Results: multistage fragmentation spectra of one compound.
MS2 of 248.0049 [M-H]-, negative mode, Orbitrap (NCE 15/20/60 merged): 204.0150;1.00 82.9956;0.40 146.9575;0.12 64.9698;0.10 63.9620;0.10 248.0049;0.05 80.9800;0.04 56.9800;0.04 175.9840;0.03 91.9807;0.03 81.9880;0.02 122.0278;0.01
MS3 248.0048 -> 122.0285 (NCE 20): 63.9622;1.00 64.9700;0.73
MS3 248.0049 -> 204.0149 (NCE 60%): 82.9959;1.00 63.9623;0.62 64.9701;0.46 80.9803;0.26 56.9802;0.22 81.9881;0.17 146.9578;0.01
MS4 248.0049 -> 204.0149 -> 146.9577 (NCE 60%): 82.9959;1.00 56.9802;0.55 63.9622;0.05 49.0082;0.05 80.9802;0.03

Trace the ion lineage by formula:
C8H10NO4S2- -(C5H2O2S)-> C3H8NO2S-
C8H10NO4S2- -(CO2)-> C7H10NO2S2- -(C3H7N)-> C4H3O2S2-
Which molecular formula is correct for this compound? C8H11NO4S2. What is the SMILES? c1c(S(=O)(=O)N(C)CC)csc1C(=O)O.
